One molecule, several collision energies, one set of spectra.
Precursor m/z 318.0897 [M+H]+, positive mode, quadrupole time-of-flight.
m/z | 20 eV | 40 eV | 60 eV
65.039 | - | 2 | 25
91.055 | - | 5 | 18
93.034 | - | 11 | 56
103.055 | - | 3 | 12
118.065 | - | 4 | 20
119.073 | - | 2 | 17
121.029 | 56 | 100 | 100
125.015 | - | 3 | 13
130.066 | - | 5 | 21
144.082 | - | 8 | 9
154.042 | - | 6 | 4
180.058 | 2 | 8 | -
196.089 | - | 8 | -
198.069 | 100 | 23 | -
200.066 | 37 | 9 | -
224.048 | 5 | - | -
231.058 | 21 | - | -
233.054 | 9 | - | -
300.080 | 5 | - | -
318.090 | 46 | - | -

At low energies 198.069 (C10H13ClNO+) dominates the spectrum; 121.029 (C7H5O2+) does so at high energies.
Question: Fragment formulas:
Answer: 198.069 C10H13ClNO+, 130.066 C9H8N+, 125.015 C7H6Cl+, 121.029 C7H5O2+, 119.073 C8H9N+, 118.065 C8H8N+, 103.055 C8H7+, 93.034 C6H5O+
Question: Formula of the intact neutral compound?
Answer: C17H16ClNO3
Question: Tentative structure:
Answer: O=C(c1ccccc1O)N1CCOC(c2ccccc2Cl)C1
